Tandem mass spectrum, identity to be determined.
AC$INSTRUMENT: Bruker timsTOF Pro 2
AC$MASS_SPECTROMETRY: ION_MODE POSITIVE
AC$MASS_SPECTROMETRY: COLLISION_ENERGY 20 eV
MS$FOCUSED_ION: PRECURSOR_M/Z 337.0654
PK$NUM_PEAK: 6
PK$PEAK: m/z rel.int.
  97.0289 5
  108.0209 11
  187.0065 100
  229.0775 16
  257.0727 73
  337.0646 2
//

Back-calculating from [M+H]+, 337.0654 - 1.0073 yields a neutral mass of 336.0581 Da.
Elemental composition C15H13FN2O4S (+0.3 ppm, RDBE 10), picked from 114 formulas within 10 ppm.
Proposed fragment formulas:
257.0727 C14H10FN2O2+, loss of CH4O2S
229.0775 C13H10FN2O+, loss of C2H4O3S
Taken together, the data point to Cc1ccc(-c2noc(-c3ccc(CS(C)(=O)=O)o3)n2)cc1F (C15H13FN2O4S).
